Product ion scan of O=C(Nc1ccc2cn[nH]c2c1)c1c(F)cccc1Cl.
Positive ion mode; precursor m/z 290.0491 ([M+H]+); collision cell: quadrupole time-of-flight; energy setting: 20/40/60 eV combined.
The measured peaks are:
STRONG: 156.9856, 290.0500, 128.9906
MEDIUM: 135.0557, 108.9844
WEAK: 90.0340, 117.0452, 107.0606, 74.0156, 80.0499, 108.0449, 272.0389
CCS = 169.3
